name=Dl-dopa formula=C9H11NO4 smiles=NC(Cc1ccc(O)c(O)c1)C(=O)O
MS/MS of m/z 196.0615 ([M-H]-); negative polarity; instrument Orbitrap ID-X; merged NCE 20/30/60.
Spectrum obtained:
MZ,Height,ion
72.0087,14,C2H2NO2-
74.0243,11,C2H4NO2-
109.0291,17,C6H5O2-
122.0370,32,C7H6O2-
134.0365,15,C8H6O2-
135.0448,100,C8H7O2-
179.0344,46,C9H7O4-
196.0606,88,C9H10NO4-
